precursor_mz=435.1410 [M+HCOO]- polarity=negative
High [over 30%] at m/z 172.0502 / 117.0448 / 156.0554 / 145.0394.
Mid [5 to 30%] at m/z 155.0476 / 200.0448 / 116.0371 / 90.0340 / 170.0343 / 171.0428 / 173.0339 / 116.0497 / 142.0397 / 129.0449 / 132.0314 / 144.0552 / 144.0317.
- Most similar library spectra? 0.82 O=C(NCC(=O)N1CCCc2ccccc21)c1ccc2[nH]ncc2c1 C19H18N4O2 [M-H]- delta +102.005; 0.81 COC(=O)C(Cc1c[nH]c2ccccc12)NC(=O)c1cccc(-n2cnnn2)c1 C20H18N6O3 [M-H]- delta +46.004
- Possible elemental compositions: C13H23FN8OS2 (+2.0 ppm), C20H18N6O3 (-3.2 ppm), C13H23F4N4O3P (-4.1 ppm); 69 CHNOPSFCl formulas within 5 ppm
- Chemical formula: C20H18N6O3
- Number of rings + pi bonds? 15
- Structure, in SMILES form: c12ccccc1c(CC(NC(=O)c1ccc(-n3cnnn3)cc1)C(=O)OC)c[nH]2
- Which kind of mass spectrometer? Orbitrap ID-X
- Collision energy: NCE 60
